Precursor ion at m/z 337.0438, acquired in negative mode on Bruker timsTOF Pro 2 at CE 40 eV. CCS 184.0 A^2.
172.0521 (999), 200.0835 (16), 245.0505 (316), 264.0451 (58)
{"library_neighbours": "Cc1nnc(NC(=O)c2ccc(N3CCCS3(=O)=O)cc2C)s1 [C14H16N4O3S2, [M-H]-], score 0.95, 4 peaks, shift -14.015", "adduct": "[M-H]-", "candidate_formulas": "C13H14N4O3S2 (+1.0 ppm), C18H11FN2O2S (-4.3 ppm), C13H11FN4O4S (+7.6 ppm); 125 CHNOPSFCl formulas within 10 ppm", "formula": "C13H14N4O3S2", "fragments": "245.0505 C11H9N4OS-", "smiles": "Cc1nnc(NC(=O)c2ccc(N3CCCS3(=O)=O)cc2)s1"}
